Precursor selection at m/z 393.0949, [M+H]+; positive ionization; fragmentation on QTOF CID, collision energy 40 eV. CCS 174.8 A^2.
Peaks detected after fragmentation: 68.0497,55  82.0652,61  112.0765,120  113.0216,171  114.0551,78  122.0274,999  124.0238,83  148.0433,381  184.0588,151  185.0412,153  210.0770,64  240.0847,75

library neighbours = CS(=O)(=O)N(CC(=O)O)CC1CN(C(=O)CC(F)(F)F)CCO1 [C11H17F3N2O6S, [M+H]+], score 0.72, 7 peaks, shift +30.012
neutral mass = 392.0865
formula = C12H19F3N2O7S
fragments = 240.0847 C9H13F3NO3+; 148.0433 C5H10NO2S+; 122.0274 C3H8NO2S+; 114.0551 C5H8NO2+; 113.0216 C3H4F3O+; 112.0765 C6H10NO+; 82.0652 C5H8N+; 68.0497 C4H6N+
smiles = CS(=O)(=O)N(CC(=O)O)CC1CN(C(=O)COCC(F)(F)F)CCO1
